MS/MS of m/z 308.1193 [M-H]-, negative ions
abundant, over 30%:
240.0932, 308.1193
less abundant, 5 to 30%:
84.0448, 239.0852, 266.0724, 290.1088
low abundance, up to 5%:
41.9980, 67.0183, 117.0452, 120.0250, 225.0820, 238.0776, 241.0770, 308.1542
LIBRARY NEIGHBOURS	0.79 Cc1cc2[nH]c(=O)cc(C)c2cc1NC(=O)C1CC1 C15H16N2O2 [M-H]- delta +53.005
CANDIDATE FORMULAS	C11H13F2N9 (+1.2 ppm), C18H16FN3O (-3.8 ppm), C10H18ClF2N7 (-4.7 ppm); 17 CHNOPSFCl formulas within 5 ppm
FORMULA	C18H16FN3O
NEUTRAL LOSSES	H2O (water) to 290.1088
GROUPS	amide, benzene ring, pyridine, imidazole, aryl fluoride
SMILES	Cc1ccn2c(NC(=O)C3CC3)c(-c3ccc(F)cc3)nc2c1
INSTRUMENT	Orbitrap ID-X
COLLISION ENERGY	NCE 45%
